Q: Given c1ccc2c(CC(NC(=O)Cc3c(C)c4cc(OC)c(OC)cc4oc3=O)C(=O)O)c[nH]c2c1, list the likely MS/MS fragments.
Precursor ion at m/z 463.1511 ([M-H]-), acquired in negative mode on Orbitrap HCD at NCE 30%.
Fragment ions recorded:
116.050 <9> C8H6N- | 156.045 <4> | 159.092 <5> C10H11N2- | 203.082 <100> C11H11N2O2- |
218.058 <5> C12H10O4- | 229.061 <5> C12H9N2O3- | 239.082 <12>
